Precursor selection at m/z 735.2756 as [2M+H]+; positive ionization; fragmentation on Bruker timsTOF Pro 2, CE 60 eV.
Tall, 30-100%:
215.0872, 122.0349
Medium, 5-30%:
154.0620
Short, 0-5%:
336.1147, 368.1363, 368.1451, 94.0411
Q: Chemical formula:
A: C20H18FN3O3
Q: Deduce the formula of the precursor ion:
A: C40H37F2N6O6+
Q: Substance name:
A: methyl 6-{[1-(3-fluoro-4-phenoxyphenyl)ethyl]amino}pyridazine-3-carboxylate
Q: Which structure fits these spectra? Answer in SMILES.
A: COC(=O)c1ccc(NC(C)c2ccc(Oc3ccccc3)c(F)c2)nn1
